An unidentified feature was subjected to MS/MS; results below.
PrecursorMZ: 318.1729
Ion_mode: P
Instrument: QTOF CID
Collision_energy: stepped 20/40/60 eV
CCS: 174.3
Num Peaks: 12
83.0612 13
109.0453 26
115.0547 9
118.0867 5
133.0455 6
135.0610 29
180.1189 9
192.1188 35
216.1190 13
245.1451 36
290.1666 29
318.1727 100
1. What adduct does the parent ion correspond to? [M+H]+
2. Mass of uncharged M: 317.1652
3. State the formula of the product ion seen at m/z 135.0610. C9H8F+
4. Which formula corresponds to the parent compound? C16H20FN5O
5. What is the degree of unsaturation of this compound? 9
6. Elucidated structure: NC(=O)Cn1cc(CN2CCCCC2c2ccc(F)cc2)nn1
